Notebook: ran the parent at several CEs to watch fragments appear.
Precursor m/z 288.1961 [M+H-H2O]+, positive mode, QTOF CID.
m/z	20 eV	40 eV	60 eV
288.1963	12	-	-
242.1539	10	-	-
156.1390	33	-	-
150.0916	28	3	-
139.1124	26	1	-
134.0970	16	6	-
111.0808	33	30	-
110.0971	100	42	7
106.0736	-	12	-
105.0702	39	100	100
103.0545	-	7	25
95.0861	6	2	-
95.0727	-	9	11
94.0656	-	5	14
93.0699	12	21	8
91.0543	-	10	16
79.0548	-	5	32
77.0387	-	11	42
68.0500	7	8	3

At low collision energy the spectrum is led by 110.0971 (C7H12N+); at high energy, 105.0702 (C8H9+) takes over.
Exercise: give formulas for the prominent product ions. 156.1390 C9H18NO+; 150.0916 C9H12NO+; 139.1124 C9H15O+; 134.0970 C9H12N+; 111.0808 C7H11O+; 110.0971 C7H12N+; 105.0702 C8H9+; 103.0545 C8H7+. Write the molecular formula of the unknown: C18H27NO3. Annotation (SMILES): CCOC1CC(O)(CNC(=O)C(C)c2ccccc2)C1(C)C.
